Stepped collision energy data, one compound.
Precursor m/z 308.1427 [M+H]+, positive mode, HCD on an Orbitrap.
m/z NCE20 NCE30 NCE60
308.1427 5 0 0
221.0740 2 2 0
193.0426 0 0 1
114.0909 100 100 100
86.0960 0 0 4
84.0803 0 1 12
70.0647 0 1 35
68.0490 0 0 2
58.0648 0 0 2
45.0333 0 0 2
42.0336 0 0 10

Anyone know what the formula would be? C15H21N3O2S
Predicted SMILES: CCOc1ccc2nc(SCCN3CCOCC3)[nH]c2c1
What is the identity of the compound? Fabomotizole
